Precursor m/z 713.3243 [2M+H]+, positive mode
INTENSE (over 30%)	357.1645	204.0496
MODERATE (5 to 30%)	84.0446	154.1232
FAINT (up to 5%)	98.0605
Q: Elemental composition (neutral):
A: C15H19F3N6O
Q: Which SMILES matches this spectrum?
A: CC(C)(C)C1NC(=O)CCC1Nc1cc(C(F)(F)F)nc2ncnn12
Q: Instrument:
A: Bruker timsTOF Pro 2
Q: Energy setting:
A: 60 eV
Q: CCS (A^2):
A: 243.7
